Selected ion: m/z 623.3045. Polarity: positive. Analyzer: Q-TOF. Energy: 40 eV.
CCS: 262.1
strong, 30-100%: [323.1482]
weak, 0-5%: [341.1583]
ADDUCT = [2M+Na]+
FORMULA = C16H20N4O2
FRAGMENTS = 323.1482 C16H20N4NaO2+
